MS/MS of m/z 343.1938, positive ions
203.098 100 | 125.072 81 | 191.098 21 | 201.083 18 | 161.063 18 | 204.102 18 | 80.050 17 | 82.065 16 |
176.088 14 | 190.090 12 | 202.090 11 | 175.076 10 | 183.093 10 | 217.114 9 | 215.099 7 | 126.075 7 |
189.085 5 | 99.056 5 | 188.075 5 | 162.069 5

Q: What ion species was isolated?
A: [M+H]+
Q: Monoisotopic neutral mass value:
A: 342.1856
Q: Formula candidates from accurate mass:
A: C18H28ClFN2O (-2.6 ppm), C19H23FN4O (+2.7 ppm), C11H22N10O3 (-3.2 ppm), C9H21F3N10O (+3.9 ppm), C14H32ClN2O3P (+7.6 ppm); 41 CHNOPSFCl formulas within 10 ppm
Q: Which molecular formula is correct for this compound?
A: C19H23FN4O
Q: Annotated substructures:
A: urea, benzene ring, pyridine, piperidine, aryl fluoride
Q: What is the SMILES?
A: Cc1nc2ccc(F)cc2c(N2CCC(N3CCNC3=O)CC2)c1C
Q: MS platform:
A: Bruker timsTOF Pro 2
Q: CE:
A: 60 eV
Q: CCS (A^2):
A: 181.7
